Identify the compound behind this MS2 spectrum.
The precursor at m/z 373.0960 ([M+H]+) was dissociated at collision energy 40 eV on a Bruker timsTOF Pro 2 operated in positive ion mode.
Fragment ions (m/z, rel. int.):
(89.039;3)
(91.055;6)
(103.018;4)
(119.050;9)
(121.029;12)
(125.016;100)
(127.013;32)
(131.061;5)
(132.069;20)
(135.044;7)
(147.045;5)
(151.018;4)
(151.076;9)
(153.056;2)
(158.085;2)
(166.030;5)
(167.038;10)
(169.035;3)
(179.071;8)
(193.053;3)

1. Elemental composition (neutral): C19H17ClN2O4
2. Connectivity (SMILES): COC(=O)c1ccc(OC(C)c2nc(Cc3ccc(Cl)cc3)no2)cc1
3. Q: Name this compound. methyl 4-(1-{3-[(4-chlorophenyl)methyl]-1,2,4-oxadiazol-5-yl}ethoxy)benzoate
